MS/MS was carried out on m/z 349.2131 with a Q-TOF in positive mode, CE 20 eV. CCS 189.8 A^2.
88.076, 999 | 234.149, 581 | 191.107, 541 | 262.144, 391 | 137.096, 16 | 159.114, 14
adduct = [M+H]+
formula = C19H28N2O4
fragments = 262.144 C15H20NO3+, 234.149 C14H20NO2+, 191.107 C12H15O2+, 88.076 C4H10NO+
neutral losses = C4H9NO (morpholine) to 262.144
smiles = Cc1cc(C)c(C)c(OCCC(=O)NC(C)C(=O)N2CCOCC2)c1
